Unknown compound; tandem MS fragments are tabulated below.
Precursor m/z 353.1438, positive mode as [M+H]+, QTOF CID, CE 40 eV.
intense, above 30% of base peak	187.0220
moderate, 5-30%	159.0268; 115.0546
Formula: C19H20N4OS
Groups: amide, benzene ring, piperidine, thiophene
Smiles: O=C(c1sccc1-c1ccccc1)N1CCC(Cn2ccnn2)CC1
